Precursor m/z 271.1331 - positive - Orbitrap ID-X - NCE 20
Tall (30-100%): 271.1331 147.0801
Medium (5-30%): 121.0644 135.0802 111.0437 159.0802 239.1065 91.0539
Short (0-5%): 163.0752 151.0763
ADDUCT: [M+H]+
DIAGNOSTIC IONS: 91.0539 = benzyl/tropylium
FORMULA: C17H18O3
CLASS: Stilbenes
NP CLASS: Shikimates and Phenylpropanoids; Stilbenoids
GROUPS: methoxy; benzene ring
SMILES: COc1ccc(C=Cc2cc(OC)cc(OC)c2)cc1
REPORTED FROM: Virola elongata, Streptomyces avermitilis
